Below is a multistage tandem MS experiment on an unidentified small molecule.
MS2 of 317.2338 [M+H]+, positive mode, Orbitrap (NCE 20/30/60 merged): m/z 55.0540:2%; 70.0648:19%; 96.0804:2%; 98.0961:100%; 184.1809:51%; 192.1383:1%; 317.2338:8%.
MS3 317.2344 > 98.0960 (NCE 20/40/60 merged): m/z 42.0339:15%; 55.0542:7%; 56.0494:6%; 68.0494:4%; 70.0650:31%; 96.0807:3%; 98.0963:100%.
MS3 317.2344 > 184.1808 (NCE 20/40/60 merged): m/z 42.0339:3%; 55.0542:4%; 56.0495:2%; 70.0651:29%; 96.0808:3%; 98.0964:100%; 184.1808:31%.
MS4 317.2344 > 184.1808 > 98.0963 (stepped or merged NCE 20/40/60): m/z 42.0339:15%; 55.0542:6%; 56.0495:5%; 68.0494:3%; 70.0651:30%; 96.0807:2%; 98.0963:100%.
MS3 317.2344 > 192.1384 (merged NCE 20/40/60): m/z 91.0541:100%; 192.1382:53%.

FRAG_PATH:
C18H29N4O+ -(C12H17N3O)-> C6H12N+
C18H29N4O+ -(C8H7NO)-> C10H22N3+ -(C4H10N2)-> C6H12N+
Q: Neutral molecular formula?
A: C18H28N4O
Q: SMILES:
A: CN1CCCC(N2CCN(C(=O)NCc3ccccc3)CC2)C1
